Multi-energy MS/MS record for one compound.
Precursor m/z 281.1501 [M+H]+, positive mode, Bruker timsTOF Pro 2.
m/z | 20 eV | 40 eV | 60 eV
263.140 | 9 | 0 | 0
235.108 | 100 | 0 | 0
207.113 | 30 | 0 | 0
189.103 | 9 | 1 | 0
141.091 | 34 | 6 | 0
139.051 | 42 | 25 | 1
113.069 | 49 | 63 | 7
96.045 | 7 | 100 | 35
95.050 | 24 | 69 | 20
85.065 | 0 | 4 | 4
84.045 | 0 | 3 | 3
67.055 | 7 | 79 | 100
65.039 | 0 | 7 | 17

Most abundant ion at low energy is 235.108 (C12H15N2O3+); at high energy it is 67.055 (C5H7+).
1. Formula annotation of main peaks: 235.108 C12H15N2O3+; 207.113 C11H15N2O2+; 141.091 C8H13O2+; 139.051 C6H7N2O2+; 96.045 C5H6NO+; 95.050 C6H7O+; 67.055 C5H7+; 65.039 C5H5+
2. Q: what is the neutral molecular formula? C14H20N2O4
3. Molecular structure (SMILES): O=C(NCc1cc(C)on1)C1(C(=O)OCC)CCCC1
4. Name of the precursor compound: ethyl 1-{[(5-methyl-1,2-oxazol-3-yl)methyl]carbamoyl}cyclopentane-1-carboxylate
